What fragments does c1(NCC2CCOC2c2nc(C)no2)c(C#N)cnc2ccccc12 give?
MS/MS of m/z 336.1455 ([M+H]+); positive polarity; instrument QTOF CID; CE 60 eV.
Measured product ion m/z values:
69.045:414 83.024:59 83.049:38 116.050:42 127.042:22 128.049:100 142.053:39 143.061:22 154.053:227 155.060:175 170.072:118 180.056:67 181.064:999 182.071:585
Collision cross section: 176.7
